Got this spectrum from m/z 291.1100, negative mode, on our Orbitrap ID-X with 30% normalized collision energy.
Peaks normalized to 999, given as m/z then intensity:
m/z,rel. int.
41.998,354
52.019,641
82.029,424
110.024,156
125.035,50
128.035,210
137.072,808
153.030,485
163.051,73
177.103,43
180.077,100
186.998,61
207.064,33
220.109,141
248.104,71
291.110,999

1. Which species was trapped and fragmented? [M-H]-
2. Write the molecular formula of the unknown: C13H16N4O4
3. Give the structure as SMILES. O=C1CCC(NC(=O)c2ccc(=O)n(CCC)n2)C(=O)N1
